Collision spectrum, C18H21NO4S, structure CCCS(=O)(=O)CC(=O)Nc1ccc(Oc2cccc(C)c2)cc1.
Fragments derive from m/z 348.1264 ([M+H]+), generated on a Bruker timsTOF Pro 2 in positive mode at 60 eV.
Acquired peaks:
strong at m/z 93.058,154.078,91.055.
medium at m/z 155.086,108.045,153.070,223.100,168.058,132.045,169.101,197.097,129.070.
